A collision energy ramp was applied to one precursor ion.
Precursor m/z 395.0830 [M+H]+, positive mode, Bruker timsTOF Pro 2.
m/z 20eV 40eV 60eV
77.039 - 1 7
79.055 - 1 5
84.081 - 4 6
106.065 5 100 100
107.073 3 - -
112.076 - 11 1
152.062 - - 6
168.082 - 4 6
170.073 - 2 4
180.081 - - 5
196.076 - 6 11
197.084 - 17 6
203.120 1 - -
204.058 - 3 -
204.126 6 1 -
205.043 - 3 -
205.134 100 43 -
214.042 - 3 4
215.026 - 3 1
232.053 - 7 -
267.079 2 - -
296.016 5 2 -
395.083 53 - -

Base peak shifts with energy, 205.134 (C12H17N2O+) first, then 106.065 (C7H8N+) at the top of the ramp.
Formula	C18H19ClN2O4S
Smiles	C1CCN(Cc2cccc(NS(=O)(=O)c3cccc(Cl)c3O)c2)C(=O)C1
